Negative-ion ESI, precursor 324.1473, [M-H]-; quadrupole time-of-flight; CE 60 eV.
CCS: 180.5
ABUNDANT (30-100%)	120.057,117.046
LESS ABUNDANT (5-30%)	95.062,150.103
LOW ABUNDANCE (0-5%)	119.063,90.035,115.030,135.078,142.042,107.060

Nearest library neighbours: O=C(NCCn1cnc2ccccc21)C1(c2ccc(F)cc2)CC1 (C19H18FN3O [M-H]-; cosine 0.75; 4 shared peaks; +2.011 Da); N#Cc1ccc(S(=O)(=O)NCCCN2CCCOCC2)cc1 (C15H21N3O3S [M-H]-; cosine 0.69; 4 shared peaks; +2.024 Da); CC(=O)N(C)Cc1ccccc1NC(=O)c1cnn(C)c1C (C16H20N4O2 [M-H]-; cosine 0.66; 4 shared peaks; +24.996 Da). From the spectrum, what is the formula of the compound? C17H19N5O2. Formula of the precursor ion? C17H18N5O2-. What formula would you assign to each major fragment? 150.103 C8H12N3-, 120.057 C6H6N3-, 119.063 C7H7N2-, 117.046 C7H5N2-, 95.062 C5H7N2-. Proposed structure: Cc1n[nH]c(C)c1C1COCCN1C(=O)Nc1ccc(C#N)cc1.
